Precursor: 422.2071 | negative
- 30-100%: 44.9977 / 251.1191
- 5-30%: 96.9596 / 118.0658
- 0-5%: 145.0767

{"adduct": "[M+HCOO]-", "formula": "C23H27N3O2", "fragments": "251.1191 C16H15N2O-; 118.0658 C8H8N-", "rdbe": "12", "groups": "amide, urea, benzene ring", "smiles": "O=C(Nc1ccc2c(c1)CN(C(=O)c1ccccc1)CC2)NC1CCCCC1", "instrument": "Orbitrap ID-X", "collision_energy": "NCE 60"}
